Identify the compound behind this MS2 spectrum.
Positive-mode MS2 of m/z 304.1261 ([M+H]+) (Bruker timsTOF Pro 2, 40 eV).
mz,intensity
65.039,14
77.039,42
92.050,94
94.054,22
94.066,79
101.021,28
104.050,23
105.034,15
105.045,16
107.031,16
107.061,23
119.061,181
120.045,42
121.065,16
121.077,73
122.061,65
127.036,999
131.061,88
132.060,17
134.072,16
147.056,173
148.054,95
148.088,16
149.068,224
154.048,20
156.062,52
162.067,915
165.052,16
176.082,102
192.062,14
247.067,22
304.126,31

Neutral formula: C16H15F2N3O. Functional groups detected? amide; benzene ring; pyrimidine; aryl fluoride. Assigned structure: CN(Cc1ccc(F)c(F)c1)C(=O)c1cncnc1C1CC1.
